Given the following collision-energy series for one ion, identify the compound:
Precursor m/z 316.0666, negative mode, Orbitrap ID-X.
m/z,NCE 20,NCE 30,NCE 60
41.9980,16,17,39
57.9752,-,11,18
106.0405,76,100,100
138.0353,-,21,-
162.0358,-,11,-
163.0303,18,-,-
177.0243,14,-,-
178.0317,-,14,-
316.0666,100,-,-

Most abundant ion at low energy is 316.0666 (C14H11FN5OS-); at high energy it is 106.0405 (C5H4N3-).
Q: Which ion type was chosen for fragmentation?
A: [M-H]-
Q: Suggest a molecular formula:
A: C14H12FN5OS
Q: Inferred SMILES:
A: Cc1cc(N)nc(SCc2nnc(-c3ccc(F)cc3)o2)n1
